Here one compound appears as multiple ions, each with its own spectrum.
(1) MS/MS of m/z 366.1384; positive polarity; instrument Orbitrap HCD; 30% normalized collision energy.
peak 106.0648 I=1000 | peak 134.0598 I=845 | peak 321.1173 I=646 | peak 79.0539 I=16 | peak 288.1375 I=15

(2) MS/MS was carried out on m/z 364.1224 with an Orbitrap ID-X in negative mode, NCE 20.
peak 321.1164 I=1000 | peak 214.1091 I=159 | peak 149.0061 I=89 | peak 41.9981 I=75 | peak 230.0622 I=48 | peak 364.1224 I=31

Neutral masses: 365.1311 from 366.1384 as [M+H]+; 365.1297 from 364.1224 as [M-H]-.
FORMULA	C19H19N5OS
FRAGMENTS	from the [M-H]- precursor, 321.1164 C18H17N4S-; 149.0061 C8H5OS-; 41.9981 CNO-
SMILES	O=C(N)C(Sc1nc(N(C)C)c(C#N)c(CC)c1C#N)c1ccccc1
